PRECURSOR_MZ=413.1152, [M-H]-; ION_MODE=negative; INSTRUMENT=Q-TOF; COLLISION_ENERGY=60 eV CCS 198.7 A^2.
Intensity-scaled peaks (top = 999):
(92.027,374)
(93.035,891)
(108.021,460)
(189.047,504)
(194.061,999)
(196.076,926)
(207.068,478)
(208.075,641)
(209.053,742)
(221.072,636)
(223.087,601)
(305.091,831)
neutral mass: 414.1225
formula: C19H21F3N2O3S
name: 4-(propan-2-yloxy)-N-[2-(2,2,2-trifluoroethyl)-2,3-dihydro-1H-isoindol-4-yl]benzene-1-sulfonamide
smiles: c1cc(S(=O)(=O)Nc2cccc3c2CN(CC(F)(F)F)C3)ccc1OC(C)C
